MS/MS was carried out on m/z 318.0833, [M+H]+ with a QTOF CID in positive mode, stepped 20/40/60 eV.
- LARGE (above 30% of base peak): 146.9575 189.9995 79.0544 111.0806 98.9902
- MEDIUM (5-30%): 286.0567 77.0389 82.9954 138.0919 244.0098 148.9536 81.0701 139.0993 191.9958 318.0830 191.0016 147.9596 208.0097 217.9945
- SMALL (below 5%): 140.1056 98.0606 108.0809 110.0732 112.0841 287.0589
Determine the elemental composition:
C13H19NO4S2
Any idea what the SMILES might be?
COC1CCC2OCCN(S(=O)(=O)c3cccs3)C2C1
Name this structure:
6-methoxy-4-(thiophene-2-sulfonyl)-octahydro-2H-1,4-benzoxazine
